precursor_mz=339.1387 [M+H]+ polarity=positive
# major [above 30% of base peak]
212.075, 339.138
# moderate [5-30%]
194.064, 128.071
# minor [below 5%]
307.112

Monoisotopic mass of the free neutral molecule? 338.1300
Give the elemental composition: C16H22N2O4S
Canonical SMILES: COC(=O)N1CCC(OC(=O)c2sc(C3CCCC3)nc2C)C1
Instrument: Bruker timsTOF Pro 2
Energy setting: 20 eV
